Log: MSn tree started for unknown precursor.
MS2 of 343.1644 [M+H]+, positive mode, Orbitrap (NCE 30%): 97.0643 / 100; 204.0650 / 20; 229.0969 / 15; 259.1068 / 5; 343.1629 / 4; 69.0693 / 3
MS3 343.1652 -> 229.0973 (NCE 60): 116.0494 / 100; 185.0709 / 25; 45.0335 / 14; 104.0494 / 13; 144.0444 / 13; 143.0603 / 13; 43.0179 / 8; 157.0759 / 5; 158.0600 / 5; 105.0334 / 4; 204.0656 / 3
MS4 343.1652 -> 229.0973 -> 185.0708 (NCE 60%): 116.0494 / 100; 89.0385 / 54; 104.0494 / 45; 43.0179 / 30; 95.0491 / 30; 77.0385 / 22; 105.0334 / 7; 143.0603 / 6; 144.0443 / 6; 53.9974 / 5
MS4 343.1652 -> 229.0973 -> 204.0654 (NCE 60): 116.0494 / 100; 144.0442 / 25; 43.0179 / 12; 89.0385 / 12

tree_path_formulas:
C19H23N2O4+ -(C6H10O2)-> C13H13N2O2+ -(C2H4O)-> C11H9N2O+
1. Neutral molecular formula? C19H22N2O4
2. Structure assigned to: 4-(5-methyl-2-phenyl-1,3-oxazole-4-carbonyl)-1,8-dioxa-4-azaspiro[5.5]undecane
3. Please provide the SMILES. Cc1oc(-c2ccccc2)nc1C(=O)N1CCOC2(CCCOC2)C1
